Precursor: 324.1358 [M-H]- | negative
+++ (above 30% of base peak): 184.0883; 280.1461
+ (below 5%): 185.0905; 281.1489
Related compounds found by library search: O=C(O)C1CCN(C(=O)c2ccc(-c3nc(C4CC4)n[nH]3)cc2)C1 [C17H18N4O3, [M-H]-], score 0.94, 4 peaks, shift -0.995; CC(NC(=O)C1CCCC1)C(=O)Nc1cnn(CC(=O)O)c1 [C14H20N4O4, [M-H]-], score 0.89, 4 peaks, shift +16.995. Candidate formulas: C18H19N3O3 (+1.3 ppm), C13H25FNO5P (-7.3 ppm), C15H23N3O3S (-9.0 ppm); 38 CHNOPSFCl formulas within 10 ppm. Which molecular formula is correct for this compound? C18H19N3O3. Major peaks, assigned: 280.1461 C17H18N3O-, 184.0883 C11H10N3-. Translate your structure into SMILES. Cc1nccc(-c2cccc(NC(=O)C3CCC(C(=O)O)C3)c2)n1. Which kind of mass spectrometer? Bruker timsTOF Pro 2. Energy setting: 40 eV. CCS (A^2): 185.2.
